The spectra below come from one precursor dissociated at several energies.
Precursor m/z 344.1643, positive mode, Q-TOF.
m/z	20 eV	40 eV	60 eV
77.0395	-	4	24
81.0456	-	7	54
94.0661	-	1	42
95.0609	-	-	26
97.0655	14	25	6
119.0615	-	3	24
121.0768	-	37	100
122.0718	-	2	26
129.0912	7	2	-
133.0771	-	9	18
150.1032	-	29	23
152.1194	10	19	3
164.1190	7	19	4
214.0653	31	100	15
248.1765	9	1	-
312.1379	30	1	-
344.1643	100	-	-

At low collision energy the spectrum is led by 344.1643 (C15H26N3O4S+); at high energy, 121.0768 (C7H9N2+) takes over.
ADDUCT	[M+H]+
FRAGMENTS	312.1379 C14H22N3O3S+; 214.0653 C8H12N3O2S+; 152.1194 C8H14N3+; 150.1032 C8H12N3+; 133.0771 C8H9N2+; 122.0718 C6H8N3+; 121.0768 C7H9N2+; 119.0615 C7H7N2+
FORMULA	C15H25N3O4S
SMILES	COC(CS(=O)(=O)N1CCCC(c2ccn[nH]2)C1)C1CCOC1
